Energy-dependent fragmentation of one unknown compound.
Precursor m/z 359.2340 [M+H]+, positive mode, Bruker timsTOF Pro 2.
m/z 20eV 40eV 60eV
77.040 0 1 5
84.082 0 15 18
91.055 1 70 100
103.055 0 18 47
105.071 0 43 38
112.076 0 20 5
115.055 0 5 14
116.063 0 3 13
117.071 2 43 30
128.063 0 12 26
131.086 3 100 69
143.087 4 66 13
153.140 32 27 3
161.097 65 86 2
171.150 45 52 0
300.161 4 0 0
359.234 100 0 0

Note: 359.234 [C21H31N2O3+] is the top peak at low CE, replaced by 91.055 [C7H7+] once the energy is high.
{"formula": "C21H30N2O3", "smiles": "CCCNC(=O)C1CCCN(C(=O)C2(c3ccccc3)CCOCC2)C1", "name": "1-(4-phenyloxane-4-carbonyl)-N-propylpiperidine-3-carboxamide"}
